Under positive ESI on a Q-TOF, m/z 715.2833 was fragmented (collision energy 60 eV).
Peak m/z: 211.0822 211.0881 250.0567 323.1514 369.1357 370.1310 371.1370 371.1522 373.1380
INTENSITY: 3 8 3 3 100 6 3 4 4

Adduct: [2M+Na]+
Formula: C17H22N4O2S
Precursor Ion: C34H44N8NaO4S2+
Smiles: CCN(CC)C(=O)C1CSCN1C(=O)Cc1cn2ccccc2n1
